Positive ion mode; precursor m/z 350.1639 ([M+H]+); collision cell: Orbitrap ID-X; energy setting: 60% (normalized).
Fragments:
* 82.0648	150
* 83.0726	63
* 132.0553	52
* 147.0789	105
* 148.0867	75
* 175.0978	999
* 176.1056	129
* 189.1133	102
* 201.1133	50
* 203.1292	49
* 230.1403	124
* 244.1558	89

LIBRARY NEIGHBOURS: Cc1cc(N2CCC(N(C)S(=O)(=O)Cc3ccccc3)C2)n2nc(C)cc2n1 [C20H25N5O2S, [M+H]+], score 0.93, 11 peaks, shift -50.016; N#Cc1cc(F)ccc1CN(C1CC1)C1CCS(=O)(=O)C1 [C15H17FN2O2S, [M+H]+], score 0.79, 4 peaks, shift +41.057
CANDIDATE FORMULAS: C16H23N5O2S (-1.8 ppm), C16H29ClNO3P (-2.1 ppm), C18H24ClN3O2 (+2.6 ppm), C24H19N3 (-3.6 ppm); 25 CHNOPSFCl formulas within 5 ppm
FORMULA: C16H23N5O2S
FRAGMENTS: 244.1558 C13H18N5+, 230.1403 C12H16N5+, 189.1133 C10H13N4+, 176.1056 C9H12N4+, 175.0978 C9H11N4+, 148.0867 C8H10N3+, 147.0789 C8H9N3+, 82.0648 C5H8N+
SMILES: Cc1cc(N2CCC(N(C)S(=O)(=O)C3CC3)C2)n2nc(C)cc2n1
NAME: N-(1-{2,5-dimethylpyrazolo[1,5-a]pyrimidin-7-yl}pyrrolidin-3-yl)-N-methylcyclopropanesulfonamide
